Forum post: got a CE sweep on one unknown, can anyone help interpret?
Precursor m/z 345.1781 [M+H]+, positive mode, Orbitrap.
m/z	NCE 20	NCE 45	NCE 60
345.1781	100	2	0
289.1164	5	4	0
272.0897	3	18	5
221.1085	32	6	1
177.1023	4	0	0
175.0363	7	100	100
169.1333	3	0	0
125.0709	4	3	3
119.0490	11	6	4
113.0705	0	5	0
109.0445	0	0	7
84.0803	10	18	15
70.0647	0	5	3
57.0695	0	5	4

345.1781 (C17H24F3N2O2+) rules the low-energy spectrum, and 175.0363 (C8H6F3O+) rules the high-energy one.
{"fragments": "272.0897 C13H13F3NO2+, 175.0363 C8H6F3O+, 119.0490 C8H7O+, 84.0803 C5H10N+", "formula": "C17H23F3N2O2", "smiles": "CC(C)(C)NC(=O)C1CCN(Cc2ccc(OC(F)(F)F)cc2)C1"}
